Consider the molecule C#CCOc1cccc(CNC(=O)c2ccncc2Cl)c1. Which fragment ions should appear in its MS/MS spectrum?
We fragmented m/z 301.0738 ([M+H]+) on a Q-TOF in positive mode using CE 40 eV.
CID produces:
big peaks, over 30% at m/z 91.0557 [C7H7+], 113.0038 [C8HO+], 114.0123 [C5H5ClN+], 122.0610 [C7H8NO+], 133.0395 [C7H5N2O+], 139.9912 [C6H3ClNO+], 227.0819 [C13H11N2O2+].
CCS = 166.8
